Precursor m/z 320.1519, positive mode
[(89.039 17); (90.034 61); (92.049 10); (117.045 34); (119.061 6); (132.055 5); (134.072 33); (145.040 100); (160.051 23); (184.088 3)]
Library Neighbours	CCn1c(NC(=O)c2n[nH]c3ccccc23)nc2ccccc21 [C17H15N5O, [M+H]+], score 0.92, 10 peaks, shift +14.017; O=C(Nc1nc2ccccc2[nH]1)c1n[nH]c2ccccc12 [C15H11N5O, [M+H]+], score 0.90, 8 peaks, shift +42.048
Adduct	[M+H]+
Formula	C18H17N5O
Fragments	145.040 C8H5N2O+; 134.072 C7H8N3+; 117.045 C7H5N2+
Groups	amide; benzene ring; imidazole; pyrazole
Smiles	CCCn1c(NC(=O)c2n[nH]c3ccccc23)nc2ccccc21
Name	N-(1-propyl-1H-1,3-benzodiazol-2-yl)-1H-indazole-3-carboxamide
Instrument	Bruker timsTOF Pro 2
Collision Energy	60 eV
Ccs	175.7
